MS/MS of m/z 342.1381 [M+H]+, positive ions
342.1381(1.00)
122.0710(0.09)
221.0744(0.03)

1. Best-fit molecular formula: C17H19N5OS
2. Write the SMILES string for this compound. CCOc1ccc2nc(N3CCN(c4ncccn4)CC3)sc2c1
3. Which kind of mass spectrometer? Orbitrap ID-X
4. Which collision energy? NCE 20%
